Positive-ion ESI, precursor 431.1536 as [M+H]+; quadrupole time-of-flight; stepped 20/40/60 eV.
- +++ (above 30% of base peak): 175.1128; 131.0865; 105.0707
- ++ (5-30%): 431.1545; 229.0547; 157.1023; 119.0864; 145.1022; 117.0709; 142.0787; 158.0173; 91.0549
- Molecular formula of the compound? C23H24ClFN2O3
- Fragment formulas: 229.0547 C10H11ClFN2O+; 158.0173 C7H6ClFN+
- Elucidated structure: Cc1ccccc1C1(C(=O)NC2CCN(c3ccc(Cl)c(F)c3)C2=O)CCOCC1
